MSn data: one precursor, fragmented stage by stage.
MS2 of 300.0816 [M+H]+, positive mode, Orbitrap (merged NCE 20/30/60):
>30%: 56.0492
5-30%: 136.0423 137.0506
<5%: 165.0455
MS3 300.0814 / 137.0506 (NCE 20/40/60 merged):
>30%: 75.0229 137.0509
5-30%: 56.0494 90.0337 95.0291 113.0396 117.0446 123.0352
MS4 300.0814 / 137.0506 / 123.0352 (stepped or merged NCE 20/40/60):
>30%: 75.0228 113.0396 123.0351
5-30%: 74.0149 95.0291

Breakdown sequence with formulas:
C12H15FN3O3S+, minus C5H9NO3S gives C7H6FN2+, minus CH2 gives C6H4FN2+
Provide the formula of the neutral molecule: C12H14FN3O3S
Resolved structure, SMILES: n1c(-c2ccccc2F)noc1C(N)CCS(C)(=O)=O
